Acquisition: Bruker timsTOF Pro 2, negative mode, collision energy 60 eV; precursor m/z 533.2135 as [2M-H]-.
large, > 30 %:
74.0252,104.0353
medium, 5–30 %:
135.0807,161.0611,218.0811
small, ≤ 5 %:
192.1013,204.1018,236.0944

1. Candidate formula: C13H17NO5
2. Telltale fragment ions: 74.0252 = glycinate
3. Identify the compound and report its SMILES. COc1cc(CC(=O)NC(CO)C(=O)O)ccc1C
